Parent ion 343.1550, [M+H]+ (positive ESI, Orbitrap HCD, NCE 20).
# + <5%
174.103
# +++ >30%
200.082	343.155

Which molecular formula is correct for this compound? C21H18N4O
Please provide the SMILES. CCc1c(C(=O)Nc2cccc3ccccc23)cnn1-c1ccccn1
